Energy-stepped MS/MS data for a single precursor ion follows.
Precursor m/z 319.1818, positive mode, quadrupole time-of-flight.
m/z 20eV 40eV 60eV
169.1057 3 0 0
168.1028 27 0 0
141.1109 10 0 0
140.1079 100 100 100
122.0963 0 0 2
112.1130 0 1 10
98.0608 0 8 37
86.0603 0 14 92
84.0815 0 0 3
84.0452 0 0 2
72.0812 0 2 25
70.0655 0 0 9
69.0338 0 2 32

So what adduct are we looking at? [M+H]+
Fragment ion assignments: 168.1028 C9H14NO2+, 140.1079 C8H14NO+, 98.0608 C5H8NO+, 86.0603 C4H8NO+, 72.0812 C4H10N+, 69.0338 C4H5O+
Empirical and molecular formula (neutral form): C18H23FN2O2
What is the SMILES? CC(C)C(C(=O)NC1CC1c1ccc(F)cc1)N1CCCC1=O
